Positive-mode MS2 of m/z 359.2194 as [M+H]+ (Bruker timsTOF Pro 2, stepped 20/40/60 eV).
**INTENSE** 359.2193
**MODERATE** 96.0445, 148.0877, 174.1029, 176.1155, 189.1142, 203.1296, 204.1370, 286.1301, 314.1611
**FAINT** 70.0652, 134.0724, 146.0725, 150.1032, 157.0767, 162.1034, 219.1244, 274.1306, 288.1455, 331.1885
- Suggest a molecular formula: C18H26N6O2
- Compound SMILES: n1c(C(=O)NCc2cc(C)no2)nc(N2CCC(N(C)C)C2)c(C)c1C
